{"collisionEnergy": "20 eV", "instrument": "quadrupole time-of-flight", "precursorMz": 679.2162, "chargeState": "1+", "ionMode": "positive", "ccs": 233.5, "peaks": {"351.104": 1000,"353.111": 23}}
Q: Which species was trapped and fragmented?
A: [2M+Na]+
Q: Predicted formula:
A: C14H15F3N4O2
